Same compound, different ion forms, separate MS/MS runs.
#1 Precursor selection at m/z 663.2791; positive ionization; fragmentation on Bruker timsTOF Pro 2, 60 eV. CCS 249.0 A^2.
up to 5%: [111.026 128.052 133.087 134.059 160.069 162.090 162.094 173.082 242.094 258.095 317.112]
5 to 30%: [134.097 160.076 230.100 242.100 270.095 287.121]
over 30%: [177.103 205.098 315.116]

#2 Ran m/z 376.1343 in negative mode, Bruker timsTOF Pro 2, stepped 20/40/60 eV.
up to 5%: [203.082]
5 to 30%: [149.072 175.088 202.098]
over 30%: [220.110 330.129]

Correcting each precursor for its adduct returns 331.1359 from 663.2791 as [2M+H]+, 331.1361 from 376.1343 as [M+HCOO]-.
{"formula": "C17H21N3O2S", "fragments": "from the [M+HCOO]- precursor, 330.129 C17H20N3O2S-, 220.110 C11H14N3O2-, 202.098 C11H12N3O-, 175.088 C10H11N2O-, 149.072 C8H9N2O-", "smiles": "C(C)(Nc1ccc(C)c(C(N)=O)c1)C(=O)NCCc1cccs1", "name": "2-methyl-5-[(1-{[2-(thiophen-2-yl)ethyl]carbamoyl}ethyl)amino]benzamide"}
